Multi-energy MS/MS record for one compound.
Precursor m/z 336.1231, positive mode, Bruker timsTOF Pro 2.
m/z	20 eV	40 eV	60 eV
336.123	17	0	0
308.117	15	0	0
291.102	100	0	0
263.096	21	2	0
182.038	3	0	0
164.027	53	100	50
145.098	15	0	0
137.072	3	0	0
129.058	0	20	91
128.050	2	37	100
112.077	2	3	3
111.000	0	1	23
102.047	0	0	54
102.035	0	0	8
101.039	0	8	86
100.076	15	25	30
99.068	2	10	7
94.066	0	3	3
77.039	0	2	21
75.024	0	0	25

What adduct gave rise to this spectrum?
[M+H]+
Neutral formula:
C15H18ClN5O2
Annotated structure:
CC1OCCN(Cc2cn(-c3ccc(Cl)cc3)nn2)C1C(N)=O
